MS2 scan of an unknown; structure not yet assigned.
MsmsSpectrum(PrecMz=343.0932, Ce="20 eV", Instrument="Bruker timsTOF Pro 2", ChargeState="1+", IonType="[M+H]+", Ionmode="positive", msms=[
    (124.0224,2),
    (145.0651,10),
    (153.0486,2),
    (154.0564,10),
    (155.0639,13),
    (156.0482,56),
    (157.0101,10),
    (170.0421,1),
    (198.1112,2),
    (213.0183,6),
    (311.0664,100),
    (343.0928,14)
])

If [M+H]+ is correct, the neutral compound is 343.0932 - 1.0073 = 342.0859 Da.
105 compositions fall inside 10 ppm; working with C15H16F2N2O3S (+2.8 ppm; RDBE 8).
Diagnostic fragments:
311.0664 C14H13F2N2O2S+, loss of methanol (CH4O)
157.0101 C7H3F2O2+, loss of C8H14N2OS
156.0482 C7H10NOS+, loss of C8H7F2NO2
155.0639 C7H11N2S+, loss of C8H6F2O3
154.0564 C7H10N2S+, loss of C8H7F2O3
Structure: COC(C)c1nc(CN(C)C(=O)c2cc(F)c(O)c(F)c2)cs1 (C15H16F2N2O3S).
